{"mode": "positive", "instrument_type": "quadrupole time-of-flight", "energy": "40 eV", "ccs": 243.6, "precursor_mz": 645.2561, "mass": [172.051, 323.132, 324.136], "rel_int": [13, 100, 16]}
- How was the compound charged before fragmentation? [2M+H]+
- Empirical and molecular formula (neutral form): C15H16F2N4O2
- Report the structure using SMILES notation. O=C(c1cccc(-c2ncn[nH]2)c1)N1CCC(O)(C(F)F)CC1
